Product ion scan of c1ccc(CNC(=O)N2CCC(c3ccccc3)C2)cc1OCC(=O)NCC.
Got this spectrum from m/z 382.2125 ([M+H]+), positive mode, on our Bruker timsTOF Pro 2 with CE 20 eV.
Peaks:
dominant, over 30%: 148.1128 [C10H14N+],174.0920 [C11H12NO+],192.1027 [C11H14NO2+],382.2130 [C22H28N3O3+]
intermediate, 5 to 30%: 131.0859 [C10H11+],189.1027 [C11H13N2O+],339.2071
minor, up to 5%: 105.0337 [C7H5O+],121.0651 [C8H9O+],146.0967 [C10H12N+],191.1178 [C11H15N2O+]
Ion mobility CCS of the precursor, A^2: 189.2
